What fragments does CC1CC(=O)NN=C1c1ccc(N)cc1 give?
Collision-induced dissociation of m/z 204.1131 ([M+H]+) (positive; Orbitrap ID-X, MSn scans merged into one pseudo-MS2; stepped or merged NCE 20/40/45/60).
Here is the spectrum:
Large, 30-100%: 188.082 [C10H10N3O+]	204.113 [C11H14N3O+]
Medium, 5-30%: 51.023 [C4H3+]	65.039	77.039 [C6H5+]	91.054	92.049 [C6H6N+]	93.057 [C6H7N+]	95.049	103.054	111.055 [C5H7N2O+]	115.054 [C9H7+]	119.060 [C7H7N2+]	120.081	130.065 [C9H8N+]	143.060 [C9H7N2+]	145.076 [C9H9N2+]	146.096 [C10H12N+]	159.092 [C10H11N2+]	187.087 [C11H11N2O+]
